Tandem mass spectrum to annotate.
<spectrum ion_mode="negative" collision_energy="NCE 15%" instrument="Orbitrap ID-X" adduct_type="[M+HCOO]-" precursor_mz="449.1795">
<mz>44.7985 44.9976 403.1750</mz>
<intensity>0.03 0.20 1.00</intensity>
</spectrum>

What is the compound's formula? C21H23F3N4O. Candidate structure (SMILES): O=C(NC1CCN(c2cc3c(nn2)CCCC3)CC1)c1cccc(C(F)(F)F)c1.
